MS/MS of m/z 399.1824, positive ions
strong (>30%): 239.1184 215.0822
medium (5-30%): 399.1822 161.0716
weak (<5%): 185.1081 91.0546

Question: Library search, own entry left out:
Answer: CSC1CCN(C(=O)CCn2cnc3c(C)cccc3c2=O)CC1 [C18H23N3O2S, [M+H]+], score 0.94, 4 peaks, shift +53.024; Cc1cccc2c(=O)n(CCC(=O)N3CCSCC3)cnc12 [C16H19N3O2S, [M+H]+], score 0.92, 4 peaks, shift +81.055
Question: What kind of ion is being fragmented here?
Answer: [M+H]+
Question: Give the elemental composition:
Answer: C24H22N4O2
Question: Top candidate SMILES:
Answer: Cc1cccc2c(=O)n(CCC(=O)N(Cc3ccccc3)c3ccccn3)cnc12
Question: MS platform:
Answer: Bruker timsTOF Pro 2
Question: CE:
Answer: 20 eV
Question: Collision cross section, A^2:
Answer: 185.1
